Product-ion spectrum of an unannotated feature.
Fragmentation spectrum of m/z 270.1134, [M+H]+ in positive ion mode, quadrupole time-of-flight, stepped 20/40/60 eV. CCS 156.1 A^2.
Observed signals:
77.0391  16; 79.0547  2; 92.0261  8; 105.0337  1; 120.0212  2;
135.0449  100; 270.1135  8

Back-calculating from [M+H]+, 270.1134 - 1.0073 yields a neutral mass of 269.1061 Da.
Exam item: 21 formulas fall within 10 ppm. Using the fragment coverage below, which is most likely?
C13H16FNO4 -0.8 ppm, 100%
C9H15N7OS +0.9 ppm, 100%
C16H15NO3 +3.5 ppm, 100%
C11H16ClN5O +6.6 ppm, 100%
Equal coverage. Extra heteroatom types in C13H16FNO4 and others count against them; C16H15NO3 stands (+3.5 ppm, RDBE 10).
The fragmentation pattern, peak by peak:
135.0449 C8H7O2+, loss of C8H9NO; methylenedioxybenzyl or methoxybenzoyl
92.0261 C6H4O+, loss of C10H12NO2
77.0391 C6H5+, loss of C10H11NO3; phenyl
Matched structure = 4-(2-methoxybenzoyl)-3,4-dihydro-2H-1,4-benzoxazine, C16H15NO3, COc1ccccc1C(=O)N1CCOc2ccccc21
Positional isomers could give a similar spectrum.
